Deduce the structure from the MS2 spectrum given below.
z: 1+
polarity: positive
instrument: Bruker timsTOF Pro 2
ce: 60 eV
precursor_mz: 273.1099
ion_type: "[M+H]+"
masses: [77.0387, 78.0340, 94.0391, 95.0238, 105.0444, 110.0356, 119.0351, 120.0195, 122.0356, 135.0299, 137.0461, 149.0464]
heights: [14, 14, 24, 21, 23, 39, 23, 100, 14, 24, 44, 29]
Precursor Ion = C12H13N6O2+
Formula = C12H12N6O2
Smiles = Cc1nc(Cn2cnc3c(cnn3C3CC3)c2=O)no1
